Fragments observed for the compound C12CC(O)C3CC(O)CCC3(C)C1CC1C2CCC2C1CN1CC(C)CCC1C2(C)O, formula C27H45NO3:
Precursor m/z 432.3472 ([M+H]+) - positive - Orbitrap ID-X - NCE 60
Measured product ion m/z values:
strong (> 30 %): 414.3369 [C27H44NO2+]. medium (5–30 %): 98.0960 [C6H12N+] / 112.1116 [C7H14N+] / 119.0852 [C9H11+].
